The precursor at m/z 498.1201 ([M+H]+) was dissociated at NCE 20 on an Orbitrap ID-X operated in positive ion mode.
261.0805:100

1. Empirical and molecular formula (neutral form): C22H23N7OS3
2. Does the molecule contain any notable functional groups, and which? amide, aniline nitrogen, thioether, benzene ring
3. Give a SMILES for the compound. CCn1c(SCC(=O)Nc2nnc(SCc3cccc(C)c3)s2)nnc1-c1ccc(N)cc1
